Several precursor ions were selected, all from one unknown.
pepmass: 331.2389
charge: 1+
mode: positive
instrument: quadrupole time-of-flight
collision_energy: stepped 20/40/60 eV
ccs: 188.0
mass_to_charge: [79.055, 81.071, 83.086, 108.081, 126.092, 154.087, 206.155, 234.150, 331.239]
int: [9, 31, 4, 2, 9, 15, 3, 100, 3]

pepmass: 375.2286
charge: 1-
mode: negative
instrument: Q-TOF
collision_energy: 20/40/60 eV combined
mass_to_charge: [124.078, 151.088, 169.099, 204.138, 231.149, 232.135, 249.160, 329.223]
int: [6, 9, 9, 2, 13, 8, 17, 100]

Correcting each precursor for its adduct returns 330.2316 from 331.2389 as [M+H]+, 330.2304 from 375.2286 as [M+HCOO]-.
- Formula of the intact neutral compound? C20H30N2O2
- For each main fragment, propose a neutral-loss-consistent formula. from the [M+HCOO]- precursor, 329.223 C20H29N2O2-, 249.160 C14H21N2O2-, 231.149 C14H19N2O-, 169.099 C8H13N2O2-, 151.088 C8H11N2O-
- Connectivity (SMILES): O=C(NC1CC=CCC1)C1CCCCC1C(=O)NC1CC=CCC1
